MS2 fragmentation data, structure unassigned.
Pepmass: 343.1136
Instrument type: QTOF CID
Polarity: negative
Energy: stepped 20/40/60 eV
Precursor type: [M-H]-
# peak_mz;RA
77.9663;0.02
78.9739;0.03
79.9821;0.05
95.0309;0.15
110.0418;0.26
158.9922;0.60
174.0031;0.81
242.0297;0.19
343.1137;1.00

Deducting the [M-H]- adduct from the precursor gives 343.1136 + 1.0073 = 344.1209 Da.
Mass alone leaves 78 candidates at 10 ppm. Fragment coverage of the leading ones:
C15H21FN2O4S +0.8 ppm, 100%
C14H19F2N4O2P -1.4 ppm, 100%
C8H16ClF3N10 +2.5 ppm, 100%
Product-ion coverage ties C15H21FN2O4S with C8H16ClF3N10; formula assigned as C15H21FN2O4S (+0.8 ppm, RDBE 6).
Annotated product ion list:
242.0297 C10H9FNO3S-, loss of C5H11NO
174.0031 C6H5FNO2S-, loss of C9H15NO2
158.9922 C6H4FO2S-, loss of C9H16N2O2
95.0309 C6H4F-, loss of C9H16N2O4S
79.9821 H2NO2S-, loss of C15H18FNO2
Annotation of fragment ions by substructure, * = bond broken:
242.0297 *C(=O)CCCNS(=O)(=O)c1ccc(F)cc1
174.0031 *NS(=O)(=O)c1ccc(F)cc1
158.9922 *S(=O)(=O)c1ccc(F)cc1
95.0309 *c1ccc(F)cc1
Structure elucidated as CC1CN(C(=O)CCCNS(=O)(=O)c2ccc(F)cc2)CCO1; its formula is C15H21FN2O4S.
